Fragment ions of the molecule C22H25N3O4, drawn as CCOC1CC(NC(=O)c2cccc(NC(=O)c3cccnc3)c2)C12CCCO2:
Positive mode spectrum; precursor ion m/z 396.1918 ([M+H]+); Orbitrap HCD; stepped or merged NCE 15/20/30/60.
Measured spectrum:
225.0659[100.0] C13H9N2O2+
106.0287[57.6] C6H4NO+
350.1493[39.3] C20H20N3O3+
197.0710[38.1] C12H9N2O+
170.0601[32.7]
108.0806[31.3] C7H10N+
396.1909[22.3] C22H26N3O4+
81.0698[16.3] C6H9+
